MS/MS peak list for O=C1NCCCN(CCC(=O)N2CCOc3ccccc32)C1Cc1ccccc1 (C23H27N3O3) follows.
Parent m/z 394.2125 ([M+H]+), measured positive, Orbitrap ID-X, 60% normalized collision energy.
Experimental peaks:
[44.0493]=0.39 C2H6N+;[56.0492]=0.29 C3H6N+;[58.0649]=0.10 C3H8N+;[70.0648]=0.12 C4H8N+;[98.0597]=0.09 C5H8NO+;[105.0696]=0.63 C8H9+;[129.0696]=0.15 C10H9+;[132.0805]=0.23 C9H10N+;[134.0598]=0.18 C8H8NO+;[134.0962]=0.36 C9H12N+;[144.0805]=0.07 C10H10N+;[146.0961]=1.00 C10H12N+;[148.0755]=0.16 C9H10NO+;[160.1119]=0.10 C11H14N+;[189.1385]=0.12 C12H17N2+;[190.0862]=0.18 C11H12NO2+
